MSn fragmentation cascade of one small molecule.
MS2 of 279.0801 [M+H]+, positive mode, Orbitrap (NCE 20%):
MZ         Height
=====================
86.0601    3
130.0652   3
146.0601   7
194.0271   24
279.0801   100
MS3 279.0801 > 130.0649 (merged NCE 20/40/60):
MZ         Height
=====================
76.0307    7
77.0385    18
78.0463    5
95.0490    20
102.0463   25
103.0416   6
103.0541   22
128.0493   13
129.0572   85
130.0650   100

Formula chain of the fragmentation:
C13H15N2O3S+ -(C4H7NO3S)-> C9H8N+
Q: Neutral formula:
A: C13H14N2O3S
Q: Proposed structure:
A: O=S(=O)(c1cccc2cnccc12)N1CCOCC1
